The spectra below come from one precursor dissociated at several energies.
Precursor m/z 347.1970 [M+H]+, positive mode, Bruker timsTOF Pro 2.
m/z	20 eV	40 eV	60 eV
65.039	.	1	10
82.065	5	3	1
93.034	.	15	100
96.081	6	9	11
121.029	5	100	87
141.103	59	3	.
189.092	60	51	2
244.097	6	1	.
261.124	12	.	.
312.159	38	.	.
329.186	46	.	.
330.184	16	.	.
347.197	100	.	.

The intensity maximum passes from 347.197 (C19H27N2O4+) at low energy to 93.034 (C6H5O+) at high energy.
Question: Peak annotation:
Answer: 329.186 C19H25N2O3+; 312.159 C19H22NO3+; 261.124 C14H17N2O3+; 189.092 C12H13O2+; 141.103 C7H13N2O+; 121.029 C7H5O2+; 96.081 C6H10N+; 93.034 C6H5O+
Question: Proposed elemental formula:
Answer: C19H26N2O4
Question: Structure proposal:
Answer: NC(=O)CC1(O)CCCN(C(=O)c2cccc(OC3CCCC3)c2)C1
